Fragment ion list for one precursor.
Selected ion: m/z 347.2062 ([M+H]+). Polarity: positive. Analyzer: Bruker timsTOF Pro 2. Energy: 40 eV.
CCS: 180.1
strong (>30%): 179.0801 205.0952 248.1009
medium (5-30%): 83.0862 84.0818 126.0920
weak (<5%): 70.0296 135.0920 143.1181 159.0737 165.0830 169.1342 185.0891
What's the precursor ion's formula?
C16H26F3N4O+
Q: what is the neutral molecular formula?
C16H25F3N4O
Notes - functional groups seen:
urea; pyrrolidine; pyrazole; trifluoromethyl
Write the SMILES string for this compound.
C1CN(C(=O)NC(C)c2c(C)nn(CC(F)(F)F)c2C)C(C)(C)C1
